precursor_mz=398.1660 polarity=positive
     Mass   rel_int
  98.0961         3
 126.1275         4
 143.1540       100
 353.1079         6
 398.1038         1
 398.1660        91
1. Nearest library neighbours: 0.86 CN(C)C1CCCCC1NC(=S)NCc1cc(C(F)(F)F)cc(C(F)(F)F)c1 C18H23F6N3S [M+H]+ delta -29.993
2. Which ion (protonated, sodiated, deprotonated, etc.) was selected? [M+H]+
3. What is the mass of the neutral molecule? 397.1589
4. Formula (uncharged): C17H21F6N3O
5. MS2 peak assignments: 353.1079 C15H15F6N2O+; 143.1540 C8H19N2+; 126.1275 C8H16N+
6. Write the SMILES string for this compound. CN(C)C1CCCCC1NC(=O)Nc1cc(C(F)(F)F)cc(C(F)(F)F)c1
7. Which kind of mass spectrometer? Orbitrap ID-X
8. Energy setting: NCE 20%
